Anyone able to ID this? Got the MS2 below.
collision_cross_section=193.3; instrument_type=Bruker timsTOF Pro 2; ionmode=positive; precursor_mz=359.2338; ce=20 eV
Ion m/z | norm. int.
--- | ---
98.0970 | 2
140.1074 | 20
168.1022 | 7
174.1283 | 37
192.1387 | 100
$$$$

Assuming [M+H]+, what neutral mass results? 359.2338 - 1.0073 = 358.2265 Da.
Taking C21H30N2O3 from the 29 candidates at 10 ppm (+2.5 ppm error, RDBE 8).
Explaining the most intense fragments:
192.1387 C12H18NO+, loss of C9H13NO2
174.1283 C12H16N+, loss of C9H15NO3
168.1022 C9H14NO2+, loss of C12H17NO
140.1074 C8H14NO+, loss of C13H17NO2
Cleavage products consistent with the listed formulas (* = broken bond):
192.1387 *N1CCC(c2ccccc2CO)CC1
174.1283 *Cc1ccccc1C1CCN(*)CC1
168.1022 *C(=O)C(NC(C)=O)C1CCCC1
140.1074 *C(NC(C)=O)C1CCCC1
Structure: C1CCC(C(NC(C)=O)C(=O)N2CCC(c3ccccc3CO)CC2)C1 (C21H30N2O3).
